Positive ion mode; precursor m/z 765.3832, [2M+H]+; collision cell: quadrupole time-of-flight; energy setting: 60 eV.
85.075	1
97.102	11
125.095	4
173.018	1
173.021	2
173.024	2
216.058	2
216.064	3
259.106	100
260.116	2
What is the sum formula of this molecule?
C20H25F3N2O2
Q: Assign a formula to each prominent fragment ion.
125.095 C8H13O+; 97.102 C7H13+
Index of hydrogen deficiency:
8
Assigned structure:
O=C(CC1CCCCC1)N1CCN(C(=O)c2cccc(C(F)(F)F)c2)CC1
